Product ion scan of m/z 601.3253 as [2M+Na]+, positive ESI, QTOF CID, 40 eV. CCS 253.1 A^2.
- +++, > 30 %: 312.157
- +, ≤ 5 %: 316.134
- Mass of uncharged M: 289.1678
- Formula: C17H23NO3
- Top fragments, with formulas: 312.157 C17H23NNaO3+
